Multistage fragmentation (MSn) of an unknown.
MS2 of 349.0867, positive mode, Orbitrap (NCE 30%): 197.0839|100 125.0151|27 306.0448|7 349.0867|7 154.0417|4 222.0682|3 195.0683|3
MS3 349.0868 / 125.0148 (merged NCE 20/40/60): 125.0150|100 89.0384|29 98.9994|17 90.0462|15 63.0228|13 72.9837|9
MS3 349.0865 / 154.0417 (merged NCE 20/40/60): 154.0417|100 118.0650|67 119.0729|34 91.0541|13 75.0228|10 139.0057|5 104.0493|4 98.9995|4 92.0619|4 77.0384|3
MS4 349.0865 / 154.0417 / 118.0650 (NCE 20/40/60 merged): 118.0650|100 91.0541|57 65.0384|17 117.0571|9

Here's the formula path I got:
C18H19Cl2N2O+, minus C11H13ClN2O gives C7H6Cl+
C18H19Cl2N2O+, minus C10H10ClNO gives C8H9ClN+, minus ClH gives C8H8N+
Which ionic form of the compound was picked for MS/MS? [M+H]+
Give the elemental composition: C18H18Cl2N2O
SMILES: O=C(Cc1ccc(Cl)cc1)N1CCN(c2ccc(Cl)cc2)CC1
